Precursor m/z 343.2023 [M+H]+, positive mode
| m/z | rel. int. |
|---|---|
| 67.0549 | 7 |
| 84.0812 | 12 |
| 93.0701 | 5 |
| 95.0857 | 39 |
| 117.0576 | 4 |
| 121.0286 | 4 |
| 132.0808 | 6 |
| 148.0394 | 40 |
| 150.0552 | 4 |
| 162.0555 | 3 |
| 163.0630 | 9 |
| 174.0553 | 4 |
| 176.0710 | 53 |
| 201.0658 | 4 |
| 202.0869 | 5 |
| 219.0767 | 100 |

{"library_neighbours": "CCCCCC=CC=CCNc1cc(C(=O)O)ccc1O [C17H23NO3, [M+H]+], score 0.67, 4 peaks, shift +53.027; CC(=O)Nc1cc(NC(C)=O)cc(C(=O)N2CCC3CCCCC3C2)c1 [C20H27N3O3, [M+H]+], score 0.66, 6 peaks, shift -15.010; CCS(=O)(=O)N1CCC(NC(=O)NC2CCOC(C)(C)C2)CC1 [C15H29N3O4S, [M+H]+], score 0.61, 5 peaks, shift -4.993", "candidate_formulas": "C20H26N2O3 (+2.0 ppm), C18H23FN6 (-5.3 ppm), C14H31ClN2O5 (+8.4 ppm), C10H30N8OS2 (-9.9 ppm); 40 CHNOPSFCl formulas within 10 ppm", "formula": "C20H26N2O3", "fragments": "219.0767 C11H11N2O3+; 176.0710 C10H10NO2+; 163.0630 C9H9NO2+; 148.0394 C8H6NO2+; 132.0808 C9H10N+; 95.0857 C7H11+; 84.0812 C5H10N+; 67.0549 C5H7+", "smiles": "C1CN(C(=O)C(C2CC2)C2CC2)CCC1Nc1cccc(C(=O)O)c1", "instrument": "Bruker timsTOF Pro 2", "collision_energy": "40 eV", "ccs": "188.0"}
